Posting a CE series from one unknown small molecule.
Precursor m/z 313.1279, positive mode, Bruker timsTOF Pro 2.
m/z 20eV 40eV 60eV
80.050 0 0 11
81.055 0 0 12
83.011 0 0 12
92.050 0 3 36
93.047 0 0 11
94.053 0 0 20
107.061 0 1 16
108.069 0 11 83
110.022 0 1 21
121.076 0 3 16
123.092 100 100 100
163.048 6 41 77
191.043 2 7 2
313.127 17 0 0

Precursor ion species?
[M+H]+
Annotated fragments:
163.048 C6H6F3N2+; 123.092 C7H11N2+; 121.076 C7H9N2+; 108.069 C6H8N2+; 94.053 C5H6N2+; 92.050 C6H6N+; 83.011 C2H2F3+
What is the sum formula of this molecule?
C14H15F3N4O
Report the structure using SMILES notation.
Cc1ccc(N(C)C(=O)Cc2ccn(CC(F)(F)F)n2)nc1
